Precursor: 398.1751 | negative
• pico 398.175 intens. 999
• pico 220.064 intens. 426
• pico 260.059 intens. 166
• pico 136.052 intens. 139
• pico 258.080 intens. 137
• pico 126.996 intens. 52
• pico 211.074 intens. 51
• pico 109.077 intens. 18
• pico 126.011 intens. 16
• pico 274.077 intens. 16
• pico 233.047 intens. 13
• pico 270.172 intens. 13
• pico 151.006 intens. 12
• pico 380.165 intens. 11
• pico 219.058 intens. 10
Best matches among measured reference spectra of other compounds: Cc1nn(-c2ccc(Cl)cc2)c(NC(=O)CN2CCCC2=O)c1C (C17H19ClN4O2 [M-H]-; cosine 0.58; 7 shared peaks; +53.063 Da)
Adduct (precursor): [M-H]-
What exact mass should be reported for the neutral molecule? 399.1826
Predicted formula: C21H26ClN5O
MS2 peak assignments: 258.080 C14H13ClN3-; 220.064 C11H11ClN3-; 136.052 C6H6N3O-
Which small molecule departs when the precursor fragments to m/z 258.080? C7H12N2O
Output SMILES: Cc1nn(-c2ccc(Cl)cc2)c(NC(=O)C(C)Cc2c(C)nn(C)c2C)c1C
MS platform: Bruker timsTOF Pro 2
Energy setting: 40 eV
CCS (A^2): 205.1
